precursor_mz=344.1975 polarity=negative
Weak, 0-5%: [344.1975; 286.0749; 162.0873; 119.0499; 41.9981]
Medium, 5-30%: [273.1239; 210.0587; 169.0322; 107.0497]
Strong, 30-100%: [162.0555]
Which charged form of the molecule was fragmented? [M-H]-
Formulas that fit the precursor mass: C16H31ClF3NO (+0.4 ppm), C17H29F2N3S (-0.7 ppm), C19H27N3O3 (-1.3 ppm); 15 CHNOPSFCl formulas within 5 ppm
Formula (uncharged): C19H27N3O3
Characteristic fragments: 41.9981 = cyanate
Any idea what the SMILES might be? c1ccc(O)cc1CCNC(=O)N1CCC(C(=O)N2CCCC2)CC1
Which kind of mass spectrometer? Orbitrap ID-X
Energy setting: NCE 30%
